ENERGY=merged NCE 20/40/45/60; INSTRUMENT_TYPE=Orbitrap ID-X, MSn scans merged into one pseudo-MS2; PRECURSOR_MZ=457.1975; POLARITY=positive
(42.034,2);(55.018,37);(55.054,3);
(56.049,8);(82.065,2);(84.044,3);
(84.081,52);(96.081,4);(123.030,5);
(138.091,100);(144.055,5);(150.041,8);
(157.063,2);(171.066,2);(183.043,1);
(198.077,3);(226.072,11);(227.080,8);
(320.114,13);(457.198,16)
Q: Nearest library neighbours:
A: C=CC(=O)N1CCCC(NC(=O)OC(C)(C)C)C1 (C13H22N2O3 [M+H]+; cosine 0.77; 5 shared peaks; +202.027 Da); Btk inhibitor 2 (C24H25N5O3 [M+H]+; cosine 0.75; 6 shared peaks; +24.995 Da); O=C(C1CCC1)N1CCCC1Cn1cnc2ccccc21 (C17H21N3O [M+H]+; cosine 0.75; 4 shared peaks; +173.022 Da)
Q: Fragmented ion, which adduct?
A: [M+H]+
Q: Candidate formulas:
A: C25H24N6O3 (-1.7 ppm), C18H35ClFN4O2PS (+2.5 ppm), C22H30F6OS (-4.2 ppm), C17H30F6N2O3S (+4.6 ppm); 107 CHNOPSFCl formulas within 5 ppm
Q: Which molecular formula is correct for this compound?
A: C25H24N6O3
Q: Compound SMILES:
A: C=CC(=O)N1CCCC(n2c(=O)n(-c3ccc(Oc4ccccc4)cc3)c3c(N)ncnc32)C1
